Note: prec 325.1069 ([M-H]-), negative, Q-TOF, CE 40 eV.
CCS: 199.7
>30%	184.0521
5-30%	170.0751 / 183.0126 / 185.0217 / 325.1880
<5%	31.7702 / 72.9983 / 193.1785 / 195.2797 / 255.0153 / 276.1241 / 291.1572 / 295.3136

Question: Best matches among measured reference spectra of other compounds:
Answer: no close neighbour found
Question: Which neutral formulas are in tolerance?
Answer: C14H22Cl2F2N2 (+4.2 ppm), C15H14N6O3 (+4.4 ppm), C20H16F2O2 (+7.2 ppm); 61 CHNOPSFCl formulas within 10 ppm
Question: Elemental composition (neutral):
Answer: C15H14N6O3
Question: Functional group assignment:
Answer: carboxylic acid, amide, benzene ring, pyrazole
Question: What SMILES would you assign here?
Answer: O=C(CCn1cncn1)Nc1cccc(-n2ccc(C(=O)O)n2)c1
